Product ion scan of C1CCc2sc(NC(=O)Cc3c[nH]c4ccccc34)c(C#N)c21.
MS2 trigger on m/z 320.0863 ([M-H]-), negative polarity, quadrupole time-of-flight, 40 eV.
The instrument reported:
- > 30 %: 136.023 [C7H6NS-]	162.026 [C8H6N2S-]
- 5–30 %: 161.018 [C8H5N2S-]	135.014 [C7H5NS-]
- ≤ 5 %: 130.065 [C9H8N-]	320.088 [C18H14N3OS-]
